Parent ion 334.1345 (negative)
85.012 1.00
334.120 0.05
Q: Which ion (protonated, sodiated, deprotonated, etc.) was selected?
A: [M-H]-
Q: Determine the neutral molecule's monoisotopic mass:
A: 335.1416
Q: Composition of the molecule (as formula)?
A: C15H21N5O2S
Q: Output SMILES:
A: CCc1nnsc1C(=O)NC1CCCOC1c1cnn(CC)c1
Q: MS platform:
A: Bruker timsTOF Pro 2
Q: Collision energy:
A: 20 eV
Q: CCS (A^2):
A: 187.1
